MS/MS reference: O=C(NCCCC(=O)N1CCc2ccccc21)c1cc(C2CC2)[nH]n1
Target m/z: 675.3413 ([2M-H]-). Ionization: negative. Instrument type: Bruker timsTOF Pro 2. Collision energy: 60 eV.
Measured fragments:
107.061 425 C6H7N2-
116.050 40 C8H6N-
118.065 134 C8H8N-
118.078 21
174.104 169 C10H12N3-
218.093 999 C11H12N3O2-
337.165 51 C19H21N4O2-
Collision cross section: 249.3
